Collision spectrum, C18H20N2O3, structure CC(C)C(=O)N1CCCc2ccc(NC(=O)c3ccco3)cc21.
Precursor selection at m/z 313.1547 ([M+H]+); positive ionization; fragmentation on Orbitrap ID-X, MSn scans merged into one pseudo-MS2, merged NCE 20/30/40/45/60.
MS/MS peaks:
30-100%: 313.1548 [C18H21N2O3+],243.1129 [C14H15N2O2+],150.0912,122.0598,95.0126 [C5H3O2+]. 5-30%: 215.0815 [C12H11N2O2+],175.0865 [C10H11N2O+],132.0806 [C9H10N+].
